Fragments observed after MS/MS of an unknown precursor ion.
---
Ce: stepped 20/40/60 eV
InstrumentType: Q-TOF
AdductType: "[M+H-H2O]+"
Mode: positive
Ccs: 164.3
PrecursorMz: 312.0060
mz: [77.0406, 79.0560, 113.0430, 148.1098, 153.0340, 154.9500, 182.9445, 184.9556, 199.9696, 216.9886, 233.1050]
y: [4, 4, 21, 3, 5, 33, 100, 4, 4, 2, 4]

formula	C13H16BrNO2S
smiles	O=C(NCC1(O)CCSCC1)c1ccccc1Br
